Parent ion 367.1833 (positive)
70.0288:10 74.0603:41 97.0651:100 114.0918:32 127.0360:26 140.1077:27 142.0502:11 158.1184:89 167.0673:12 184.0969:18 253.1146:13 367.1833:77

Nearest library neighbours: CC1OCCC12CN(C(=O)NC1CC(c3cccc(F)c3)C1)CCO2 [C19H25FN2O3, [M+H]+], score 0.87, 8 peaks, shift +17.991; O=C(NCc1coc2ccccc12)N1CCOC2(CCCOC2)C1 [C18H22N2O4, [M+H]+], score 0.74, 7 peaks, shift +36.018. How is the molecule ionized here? [M+H]+. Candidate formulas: C14H22N8O4 (-1.0 ppm), C19H24F2N2O3 (+1.4 ppm), C16H31ClN2O3S (+4.5 ppm), C17H24ClFN6 (+6.9 ppm); 60 CHNOPSFCl formulas within 10 ppm. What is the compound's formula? C19H24F2N2O3. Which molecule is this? N-{[1-(2,4-difluorophenyl)cyclopropyl]methyl}-1-methyl-2,6-dioxa-9-azaspiro[4.5]decane-9-carboxamide. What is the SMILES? CC1OCCC12CN(C(=O)NCC1(c3ccc(F)cc3F)CC1)CCO2. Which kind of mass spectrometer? Bruker timsTOF Pro 2. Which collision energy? stepped 20/40/60 eV. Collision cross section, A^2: 181.9.
